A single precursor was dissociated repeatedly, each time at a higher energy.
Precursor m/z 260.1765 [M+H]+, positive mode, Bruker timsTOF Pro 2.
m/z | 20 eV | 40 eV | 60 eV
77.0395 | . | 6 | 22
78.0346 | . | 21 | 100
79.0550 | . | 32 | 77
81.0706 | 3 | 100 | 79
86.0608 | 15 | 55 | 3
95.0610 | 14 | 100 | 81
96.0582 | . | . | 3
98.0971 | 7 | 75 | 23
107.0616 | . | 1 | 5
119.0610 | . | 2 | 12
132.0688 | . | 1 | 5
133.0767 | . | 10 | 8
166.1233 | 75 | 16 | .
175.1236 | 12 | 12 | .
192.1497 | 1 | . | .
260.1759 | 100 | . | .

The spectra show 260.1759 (C15H22N3O+) as the strongest signal at low energy, with 78.0346 (C5H4N+) taking its place at high energy.
{"fragments": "175.1236 C11H15N2+; 166.1233 C10H16NO+; 119.0610 C7H7N2+; 98.0971 C6H12N+; 95.0610 C5H7N2+; 86.0608 C4H8NO+; 81.0706 C6H9+; 79.0550 C6H7+", "formula": "C15H21N3O", "smiles": "O=C(NC1CCC(Nc2ccccn2)CC1)C1CC1"}
